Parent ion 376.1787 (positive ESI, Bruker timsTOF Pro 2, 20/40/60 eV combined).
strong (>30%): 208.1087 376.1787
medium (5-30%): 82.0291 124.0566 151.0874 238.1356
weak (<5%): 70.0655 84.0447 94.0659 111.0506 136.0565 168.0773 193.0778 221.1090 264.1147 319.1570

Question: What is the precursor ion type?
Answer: [M+H]+
Question: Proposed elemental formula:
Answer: C18H22FN5O3
Question: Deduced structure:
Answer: Cn1c(N2CCC(NC(=O)CCc3cncc(F)c3)C2)cc(=O)n(C)c1=O
